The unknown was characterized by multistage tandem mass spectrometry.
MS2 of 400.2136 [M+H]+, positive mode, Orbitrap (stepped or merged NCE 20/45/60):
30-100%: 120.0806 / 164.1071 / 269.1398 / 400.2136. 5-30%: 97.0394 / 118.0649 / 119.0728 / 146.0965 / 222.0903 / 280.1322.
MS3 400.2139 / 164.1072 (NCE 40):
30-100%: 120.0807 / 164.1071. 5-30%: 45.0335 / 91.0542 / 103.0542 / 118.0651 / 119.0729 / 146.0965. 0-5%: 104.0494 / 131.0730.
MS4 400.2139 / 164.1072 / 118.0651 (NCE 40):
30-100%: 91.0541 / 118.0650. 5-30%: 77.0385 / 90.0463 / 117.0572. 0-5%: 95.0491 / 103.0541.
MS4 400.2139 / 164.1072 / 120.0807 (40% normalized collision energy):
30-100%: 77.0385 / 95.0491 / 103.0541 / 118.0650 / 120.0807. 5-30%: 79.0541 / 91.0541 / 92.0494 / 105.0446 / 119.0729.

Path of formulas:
C24H26N5O+, minus C14H12N4 gives C10H14NO+, minus C2H6O gives C8H8N+
C24H26N5O+, minus C14H12N4 gives C10H14NO+, minus C2H4O gives C8H10N+
{"formula": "C24H25N5O", "smiles": "Cc1cc(C)cc(Nc2c(-c3ccc(N4CCOCC4)cc3)nc3cnccn23)c1", "name": "N-(3,5-DIMETHYLPHENYL)-2-[4-(MORPHOLIN-4-YL)PHENYL]IMIDAZO[1,2-A]PYRAZIN-3-AMINE"}
